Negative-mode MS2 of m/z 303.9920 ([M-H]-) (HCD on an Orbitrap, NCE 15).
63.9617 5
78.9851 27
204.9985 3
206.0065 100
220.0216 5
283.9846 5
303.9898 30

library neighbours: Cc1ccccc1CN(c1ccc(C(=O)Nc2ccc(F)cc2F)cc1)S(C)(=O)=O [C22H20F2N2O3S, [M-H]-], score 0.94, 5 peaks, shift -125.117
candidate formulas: C11H9F2NO3S2 (+0.3 ppm), C9H3F4N5OS (-0.5 ppm), C9H9ClF4NO2P (-0.9 ppm), C14H8FNO2S2 (+4.0 ppm), C10H8FNO7S (-4.2 ppm); 29 CHNOPSFCl formulas within 5 ppm
formula: C11H9F2NO3S2
fragments: 283.9846 C11H7FNO3S2-
smiles: c1(NS(C)(=O)=O)sccc1Oc1ccc(F)cc1F
